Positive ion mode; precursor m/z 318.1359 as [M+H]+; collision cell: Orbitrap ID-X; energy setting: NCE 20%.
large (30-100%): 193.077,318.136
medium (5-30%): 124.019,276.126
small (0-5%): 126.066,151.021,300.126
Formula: C15H16FN5O2
Smiles: CC(=O)Nc1cnn(C2CCN(C(=O)c3ccncc3F)C2)c1
Name: N-{1-[1-(3-fluoropyridine-4-carbonyl)pyrrolidin-3-yl]-1H-pyrazol-4-yl}acetamide
